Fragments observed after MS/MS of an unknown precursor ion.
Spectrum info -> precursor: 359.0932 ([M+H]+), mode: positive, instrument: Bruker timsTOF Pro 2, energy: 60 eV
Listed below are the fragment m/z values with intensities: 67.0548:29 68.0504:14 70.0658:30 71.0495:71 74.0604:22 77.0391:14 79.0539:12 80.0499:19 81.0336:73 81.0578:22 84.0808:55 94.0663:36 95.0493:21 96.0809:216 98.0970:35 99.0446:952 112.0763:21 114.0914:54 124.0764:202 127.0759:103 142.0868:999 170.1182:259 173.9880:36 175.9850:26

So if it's [M+H]+, the molecule itself is 359.0932 - 1.0073 = 358.0859 Da.
Elemental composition C16H20Cl2N2O3 (+2.3 ppm, RDBE 7), picked from 129 formulas within 10 ppm.
Fragment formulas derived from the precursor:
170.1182 C9H16NO2+, loss of C7H5Cl2NO
142.0868 C7H12NO2+, loss of C9H9Cl2NO
127.0759 C7H11O2+, loss of C9H10Cl2N2O
124.0764 C7H10NO+, loss of C9H11Cl2NO2
99.0446 C5H7O2+, loss of C11H14Cl2N2O
96.0809 C6H10N+, loss of C10H11Cl2NO3
84.0808 C5H10N+, loss of C11H11Cl2NO3; tetrahydropyridinium (piperidine type)
81.0336 C5H5O+, loss of C11H16Cl2N2O2
71.0495 C4H7O+, loss of C12H14Cl2N2O2
Fragment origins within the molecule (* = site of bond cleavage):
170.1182 *CN1CCCC(C(=O)OCC)C1
96.0809 *CN1CCCC(*)C1
84.0808 *C1CCCN(*)C1
Thus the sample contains ethyl 1-{[(2,5-dichlorophenyl)carbamoyl]methyl}piperidine-3-carboxylate (C16H20Cl2N2O3), drawn as CCOC(=O)C1CCCN(CC(=O)Nc2cc(Cl)ccc2Cl)C1.
